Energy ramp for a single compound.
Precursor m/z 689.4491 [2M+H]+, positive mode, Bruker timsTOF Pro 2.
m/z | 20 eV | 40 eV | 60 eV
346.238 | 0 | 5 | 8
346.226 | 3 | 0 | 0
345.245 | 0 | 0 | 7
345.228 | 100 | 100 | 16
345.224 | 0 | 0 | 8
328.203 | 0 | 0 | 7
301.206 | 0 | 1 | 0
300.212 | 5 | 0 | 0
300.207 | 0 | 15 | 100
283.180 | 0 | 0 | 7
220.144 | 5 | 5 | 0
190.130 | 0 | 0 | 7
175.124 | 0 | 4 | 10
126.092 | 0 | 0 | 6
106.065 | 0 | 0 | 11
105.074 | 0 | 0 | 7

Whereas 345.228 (C19H29N4O2+) is the most intense fragment under gentle conditions, 300.207 (C18H26N3O+) prevails under harsh ones.
{"formula": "C19H28N4O2", "smiles": "NC(=O)C1CCCN1Cc1cccc(NC(=O)C2CCCC(N)C2)c1"}
